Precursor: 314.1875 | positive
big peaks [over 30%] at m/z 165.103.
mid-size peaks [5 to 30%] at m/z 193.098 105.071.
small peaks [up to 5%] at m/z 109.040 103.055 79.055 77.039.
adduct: [M+H]+
formula: C18H23N3O2
precursor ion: C18H24N3O2+
fragments: 193.098 C10H13N2O2+, 165.103 C9H13N2O+, 105.071 C8H9+
groups: amide, benzene ring
smiles: CC(C)(C)c1ccc(=O)n(CC(=O)NCc2ccc(C)cc2)n1
name: 2-(3-tert-butyl-6-oxo-1,6-dihydropyridazin-1-yl)-N-[(4-methylphenyl)methyl]acetamide
instrument: Bruker timsTOF Pro 2
collision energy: 40 eV
ccs: 182.9
